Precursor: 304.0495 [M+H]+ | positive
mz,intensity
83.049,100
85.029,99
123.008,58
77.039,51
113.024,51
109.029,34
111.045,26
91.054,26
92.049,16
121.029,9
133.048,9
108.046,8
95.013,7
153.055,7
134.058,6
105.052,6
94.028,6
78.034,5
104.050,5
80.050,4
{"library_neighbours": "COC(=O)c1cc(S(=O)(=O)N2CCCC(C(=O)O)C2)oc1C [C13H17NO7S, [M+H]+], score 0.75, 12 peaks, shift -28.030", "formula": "C11H13NO7S", "fragments": "123.008 C6H3O3+; 111.045 C6H7O2+; 109.029 C6H5O2+; 85.029 C4H5O2+; 83.049 C5H7O+", "smiles": "C(=O)(OC)c1cc(S(=O)(=O)N2CC(C(=O)O)C2)oc1C", "name": "1-{[4-(methoxycarbonyl)-5-methylfuran-2-yl]sulfonyl}azetidine-3-carboxylic acid", "instrument": "Bruker timsTOF Pro 2", "collision_energy": "60 eV"}
